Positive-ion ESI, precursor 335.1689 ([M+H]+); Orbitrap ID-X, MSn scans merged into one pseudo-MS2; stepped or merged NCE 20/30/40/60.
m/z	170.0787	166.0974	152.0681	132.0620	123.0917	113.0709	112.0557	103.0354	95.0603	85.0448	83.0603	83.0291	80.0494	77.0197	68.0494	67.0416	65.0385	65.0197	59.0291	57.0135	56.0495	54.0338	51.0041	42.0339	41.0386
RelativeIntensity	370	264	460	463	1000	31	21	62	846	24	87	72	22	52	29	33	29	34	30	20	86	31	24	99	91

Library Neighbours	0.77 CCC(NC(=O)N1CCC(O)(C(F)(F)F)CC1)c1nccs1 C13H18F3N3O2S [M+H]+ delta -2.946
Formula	C14H21F3N4O2
Precursor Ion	C14H22F3N4O2+
Fragments	132.0620 C6H8F2N+; 123.0917 C7H11N2+; 95.0603 C5H7N2+
Rdbe	5
Smiles	Cc1cc(CC(C)NC(=O)N2CCC(O)(C(F)(F)F)CC2)n[nH]1
